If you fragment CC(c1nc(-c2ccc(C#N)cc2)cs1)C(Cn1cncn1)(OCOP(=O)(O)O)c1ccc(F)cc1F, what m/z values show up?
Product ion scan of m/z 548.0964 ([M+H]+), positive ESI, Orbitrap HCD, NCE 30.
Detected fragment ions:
84.0804[73];130.0859[220];147.1124[459];213.0477[126];227.0634[218]
351.0755[1000];420.1087[122] [C22H16F2N5S+];450.1194[44] [C23H18F2N5OS+]
